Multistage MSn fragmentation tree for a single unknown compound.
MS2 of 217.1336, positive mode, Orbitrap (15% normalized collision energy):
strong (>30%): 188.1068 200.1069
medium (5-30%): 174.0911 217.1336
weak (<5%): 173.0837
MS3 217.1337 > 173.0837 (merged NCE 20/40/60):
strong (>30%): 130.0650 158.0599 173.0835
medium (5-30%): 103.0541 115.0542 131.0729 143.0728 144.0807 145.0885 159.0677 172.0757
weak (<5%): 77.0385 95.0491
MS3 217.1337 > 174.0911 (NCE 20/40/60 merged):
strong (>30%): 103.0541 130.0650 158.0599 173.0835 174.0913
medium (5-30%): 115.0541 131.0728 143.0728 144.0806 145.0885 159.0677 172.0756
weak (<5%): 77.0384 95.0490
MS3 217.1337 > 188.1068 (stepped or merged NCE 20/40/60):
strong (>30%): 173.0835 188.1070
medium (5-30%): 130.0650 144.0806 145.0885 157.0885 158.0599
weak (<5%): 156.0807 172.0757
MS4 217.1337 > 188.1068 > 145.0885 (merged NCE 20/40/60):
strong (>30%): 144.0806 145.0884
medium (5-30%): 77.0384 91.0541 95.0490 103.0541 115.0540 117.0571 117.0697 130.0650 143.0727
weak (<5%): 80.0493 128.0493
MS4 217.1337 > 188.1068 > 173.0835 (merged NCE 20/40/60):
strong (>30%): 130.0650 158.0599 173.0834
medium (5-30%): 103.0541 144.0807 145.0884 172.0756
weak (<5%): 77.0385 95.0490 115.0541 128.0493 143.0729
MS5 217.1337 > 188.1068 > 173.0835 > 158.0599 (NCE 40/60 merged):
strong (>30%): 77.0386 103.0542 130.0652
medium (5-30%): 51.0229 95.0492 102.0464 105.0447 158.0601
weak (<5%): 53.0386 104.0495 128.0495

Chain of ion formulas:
C13H17N2O+ -(C2H6N)-> C11H11NO+
C13H17N2O+ -(C2H5N)-> C11H12NO+
C13H17N2O+ -(CH3N)-> C12H14NO+ -(C2H3O)-> C10H11N+
C13H17N2O+ -(CH3N)-> C12H14NO+ -(CH3)-> C11H11NO+ -(CH3)-> C10H8NO+
- Identify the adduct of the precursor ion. [M+H]+
- Identify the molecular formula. C13H16N2O
- Class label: Harmala alkaloids
- Structure, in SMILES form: COc1ccc2c3c([nH]c2c1)C(C)NCC3
- Title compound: Tetrahydroharmine
